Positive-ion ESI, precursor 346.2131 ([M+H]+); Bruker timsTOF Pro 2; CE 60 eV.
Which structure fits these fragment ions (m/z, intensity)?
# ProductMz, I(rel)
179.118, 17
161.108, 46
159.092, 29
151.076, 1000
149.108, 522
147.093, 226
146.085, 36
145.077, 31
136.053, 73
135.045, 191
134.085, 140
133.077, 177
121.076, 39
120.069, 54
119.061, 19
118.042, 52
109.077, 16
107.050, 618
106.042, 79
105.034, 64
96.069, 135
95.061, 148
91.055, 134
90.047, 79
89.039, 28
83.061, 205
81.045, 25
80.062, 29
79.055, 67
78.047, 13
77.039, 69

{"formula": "C19H27N3O3", "smiles": "COc1ccc(CNC(c2nccn2C)C2CCOCC2)cc1OC"}
